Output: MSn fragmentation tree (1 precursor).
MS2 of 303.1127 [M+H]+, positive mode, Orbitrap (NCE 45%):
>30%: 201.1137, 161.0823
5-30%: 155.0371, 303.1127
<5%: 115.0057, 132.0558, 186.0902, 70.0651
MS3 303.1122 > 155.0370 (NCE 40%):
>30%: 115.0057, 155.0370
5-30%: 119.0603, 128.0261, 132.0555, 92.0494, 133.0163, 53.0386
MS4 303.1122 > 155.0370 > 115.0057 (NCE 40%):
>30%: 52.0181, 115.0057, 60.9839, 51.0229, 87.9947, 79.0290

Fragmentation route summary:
C14H16ClN6+ -(C7H8N4)-> C7H8ClN2+ -(C3H4)-> C4H4ClN2+
Candidate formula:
C14H15ClN6
Candidate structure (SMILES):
Cn1ccc2c(N3CC(Cn4cc(Cl)cn4)C3)ncnc21
